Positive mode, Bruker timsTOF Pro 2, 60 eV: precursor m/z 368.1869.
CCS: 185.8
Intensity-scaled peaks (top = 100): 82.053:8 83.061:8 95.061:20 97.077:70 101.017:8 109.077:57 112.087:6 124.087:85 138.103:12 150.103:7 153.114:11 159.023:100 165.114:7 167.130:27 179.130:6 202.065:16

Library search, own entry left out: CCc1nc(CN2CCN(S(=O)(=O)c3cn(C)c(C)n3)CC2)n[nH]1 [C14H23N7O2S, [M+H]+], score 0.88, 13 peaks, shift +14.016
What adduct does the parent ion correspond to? [M+H]+
Possible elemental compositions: C15H25N7O2S (+1.6 ppm), C16H26N5O3P (+6.3 ppm), C9H25ClF3N9O (-7.2 ppm); 53 CHNOPSFCl formulas within 10 ppm
Elemental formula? C15H25N7O2S
Annotated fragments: 167.130 C8H15N4+; 153.114 C7H13N4+; 138.103 C7H12N3+; 124.087 C6H10N3+; 109.077 C6H9N2+; 101.017 C3H5N2S+; 97.077 C5H9N2+; 95.061 C5H7N2+
Structure, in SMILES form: n1[nH]c(C(C)C)nc1CN1CCN(S(=O)(=O)c2cn(C)c(C)n2)CC1
